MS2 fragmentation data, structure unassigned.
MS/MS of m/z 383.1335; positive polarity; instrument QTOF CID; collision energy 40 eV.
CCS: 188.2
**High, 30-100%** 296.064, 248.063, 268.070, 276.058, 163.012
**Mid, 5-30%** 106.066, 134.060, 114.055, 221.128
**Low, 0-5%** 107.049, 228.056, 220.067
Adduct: [M+H]+
Neutral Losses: C4H9NO (morpholine) to 296.064
Formula: C17H17F3N4O3
Groups: amide, benzene ring, morpholine, pyrazole, trifluoromethyl
Smiles: Cc1ccc(NC(=O)c2[nH]ncc2C(F)(F)F)cc1C(=O)N1CCOCC1
Name: N-[4-methyl-3-(morpholine-4-carbonyl)phenyl]-4-(trifluoromethyl)-1H-pyrazole-5-carboxamide
